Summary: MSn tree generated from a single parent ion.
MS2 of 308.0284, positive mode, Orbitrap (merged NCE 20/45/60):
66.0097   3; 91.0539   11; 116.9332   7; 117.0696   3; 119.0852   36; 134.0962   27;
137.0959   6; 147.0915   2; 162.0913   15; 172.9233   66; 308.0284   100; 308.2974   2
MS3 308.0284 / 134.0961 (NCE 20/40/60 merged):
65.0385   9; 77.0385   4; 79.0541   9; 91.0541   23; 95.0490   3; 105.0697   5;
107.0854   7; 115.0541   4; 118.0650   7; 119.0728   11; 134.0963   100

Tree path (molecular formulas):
C14H15BrNO2+, minus C5H3BrO2 gives C9H12N+
1. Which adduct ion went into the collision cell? [M+H]+
2. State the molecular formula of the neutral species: C14H14BrNO2
3. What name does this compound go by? 5-bromo-N-mesityl-2-furamide
4. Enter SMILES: Cc1cc(C)c(NC(=O)c2ccc(Br)o2)c(C)c1
